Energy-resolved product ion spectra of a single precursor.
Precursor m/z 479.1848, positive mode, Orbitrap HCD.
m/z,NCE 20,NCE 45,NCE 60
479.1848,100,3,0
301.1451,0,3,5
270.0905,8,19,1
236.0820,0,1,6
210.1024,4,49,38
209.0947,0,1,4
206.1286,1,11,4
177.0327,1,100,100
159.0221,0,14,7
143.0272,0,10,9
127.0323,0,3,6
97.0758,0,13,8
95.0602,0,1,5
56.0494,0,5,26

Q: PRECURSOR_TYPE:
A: [M+H]+
Q: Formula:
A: C24H26N6O3S
Q: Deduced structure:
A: C1CCC(C(=O)Nc2ccc(-c3nc4ccccc4[nH]3)cc2)CN1S(=O)(=O)c1cn(CC)cn1
Q: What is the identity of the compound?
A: N-[4-(1H-1,3-BENZODIAZOL-2-YL)PHENYL]-1-[(1-ETHYL-1H-IMIDAZOL-4-YL)SULFONYL]PIPERIDINE-3-CARBOXAMIDE
